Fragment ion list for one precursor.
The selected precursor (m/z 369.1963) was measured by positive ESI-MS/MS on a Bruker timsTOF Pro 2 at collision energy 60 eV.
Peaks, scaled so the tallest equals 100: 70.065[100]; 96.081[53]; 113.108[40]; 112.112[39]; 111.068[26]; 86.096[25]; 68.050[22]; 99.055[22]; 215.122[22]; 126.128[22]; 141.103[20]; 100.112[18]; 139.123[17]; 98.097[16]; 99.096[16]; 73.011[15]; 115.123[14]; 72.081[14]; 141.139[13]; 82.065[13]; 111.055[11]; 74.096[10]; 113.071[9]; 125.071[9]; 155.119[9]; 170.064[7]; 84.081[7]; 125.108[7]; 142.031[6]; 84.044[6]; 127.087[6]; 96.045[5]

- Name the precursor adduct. [M+H]+
- What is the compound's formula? C17H28N4O3S
- SMILES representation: CCN(CC)C1CCN(C(=O)CSC(C)C(=O)Nc2cc(C)on2)C1
